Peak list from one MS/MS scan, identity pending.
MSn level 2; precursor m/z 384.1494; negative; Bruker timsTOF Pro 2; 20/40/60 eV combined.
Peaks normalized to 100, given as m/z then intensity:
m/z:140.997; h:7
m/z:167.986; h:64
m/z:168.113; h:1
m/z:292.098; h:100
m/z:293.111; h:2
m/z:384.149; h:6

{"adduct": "[M-H]-", "formula": "C21H24ClN3O2", "smiles": "O=C(CC1CC2CCC(C1)N2)Nc1ccc(OCc2cccnc2)c(Cl)c1", "name": "2-{8-azabicyclo[3.2.1]octan-3-yl}-N-{3-chloro-4-[(pyridin-3-yl)methoxy]phenyl}acetamide"}
